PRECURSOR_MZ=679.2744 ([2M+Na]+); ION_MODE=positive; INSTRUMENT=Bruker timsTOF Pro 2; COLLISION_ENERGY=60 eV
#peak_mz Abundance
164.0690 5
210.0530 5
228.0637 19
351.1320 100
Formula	C18H20N2O4
Smiles	O=C(O)C1CC2CCC1N2C(=O)CN1C(=O)CCc2ccccc21
Name	7-[2-(2-oxo-1,2,3,4-tetrahydroquinolin-1-yl)acetyl]-7-azabicyclo[2.2.1]heptane-2-carboxylic acid
